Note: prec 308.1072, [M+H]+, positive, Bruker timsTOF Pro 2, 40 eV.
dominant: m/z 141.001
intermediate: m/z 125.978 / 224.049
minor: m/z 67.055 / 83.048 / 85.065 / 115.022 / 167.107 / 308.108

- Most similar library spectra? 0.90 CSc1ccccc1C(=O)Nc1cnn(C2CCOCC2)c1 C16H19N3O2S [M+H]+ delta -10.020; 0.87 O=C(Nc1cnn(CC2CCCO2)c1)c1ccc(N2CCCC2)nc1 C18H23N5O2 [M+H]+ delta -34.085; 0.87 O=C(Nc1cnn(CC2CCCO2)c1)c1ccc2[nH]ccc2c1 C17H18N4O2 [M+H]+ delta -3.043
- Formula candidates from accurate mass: C14H17N3O3S (+2.8 ppm), C7H17F3N5O3P (-7.1 ppm), C14H20ClF2NS (+8.5 ppm); 47 CHNOPSFCl formulas within 10 ppm
- Anyone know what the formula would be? C14H17N3O3S
- Which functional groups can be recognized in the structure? amide; methoxy; thiophene; pyrazole
- Output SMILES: COc1ccsc1C(=O)Nc1cnn(CC2CCCO2)c1
- Identify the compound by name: 3-methoxy-N-{1-[(oxolan-2-yl)methyl]-1H-pyrazol-4-yl}thiophene-2-carboxamide
